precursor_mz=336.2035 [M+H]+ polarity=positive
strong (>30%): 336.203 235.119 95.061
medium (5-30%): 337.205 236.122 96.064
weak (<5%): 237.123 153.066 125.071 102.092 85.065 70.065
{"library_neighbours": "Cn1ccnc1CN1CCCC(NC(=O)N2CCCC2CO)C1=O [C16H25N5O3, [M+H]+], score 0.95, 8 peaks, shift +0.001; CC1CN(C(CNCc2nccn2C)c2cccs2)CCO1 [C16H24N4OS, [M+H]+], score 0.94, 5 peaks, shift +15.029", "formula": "C16H25N5O3", "smiles": "COCC1CCN1C(=O)NC1CCCN(Cc2nccn2C)C1=O", "instrument": "Bruker timsTOF Pro 2", "collision_energy": "stepped 20/40/60 eV", "ccs": "177.5"}
